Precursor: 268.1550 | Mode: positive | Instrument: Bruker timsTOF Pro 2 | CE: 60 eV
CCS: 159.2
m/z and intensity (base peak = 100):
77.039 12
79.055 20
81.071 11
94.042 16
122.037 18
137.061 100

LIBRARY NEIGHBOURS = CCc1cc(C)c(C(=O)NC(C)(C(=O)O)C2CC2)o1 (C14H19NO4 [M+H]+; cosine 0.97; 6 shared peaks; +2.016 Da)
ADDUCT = [M+H]+
CANDIDATE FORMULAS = C7H21N7O2S (-0.1 ppm), C14H21NO4 (+2.5 ppm), C8H22N5O3P (+6.4 ppm), C15H22FNS (+7.6 ppm), C14H22ClN3 (-9.4 ppm); 12 CHNOPSFCl formulas within 10 ppm
FORMULA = C14H21NO4
FRAGMENTS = 137.061 C8H9O2+, 122.037 C7H6O2+, 79.055 C6H7+
SMILES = CCc1cc(C)c(C(=O)N(CC)CC(C)C(=O)O)o1
